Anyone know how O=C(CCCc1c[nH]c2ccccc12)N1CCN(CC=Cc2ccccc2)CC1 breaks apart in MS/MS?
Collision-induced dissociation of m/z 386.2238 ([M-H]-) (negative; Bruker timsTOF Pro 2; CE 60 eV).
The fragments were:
+++ 30-100%: 142.0666 [C10H8N-]
++ 5-30%: 116.0513 [C8H6N-]	156.0826 [C11H10N-]	184.0750
CCS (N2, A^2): 199.3
